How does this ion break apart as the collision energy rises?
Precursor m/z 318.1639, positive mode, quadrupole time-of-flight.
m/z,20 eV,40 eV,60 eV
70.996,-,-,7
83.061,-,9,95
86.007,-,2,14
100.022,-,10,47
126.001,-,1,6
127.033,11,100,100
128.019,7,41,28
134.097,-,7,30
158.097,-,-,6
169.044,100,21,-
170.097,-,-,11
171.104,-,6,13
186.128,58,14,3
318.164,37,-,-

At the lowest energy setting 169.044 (C7H9N2OS+) is the base peak; at the highest, 127.033 (C5H7N2S+) is.
The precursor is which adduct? [M+H]+
What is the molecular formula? C17H23N3OS
Proposed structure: CCN(Cc1csc(N(C)C(C)=O)n1)c1cc(C)cc(C)c1
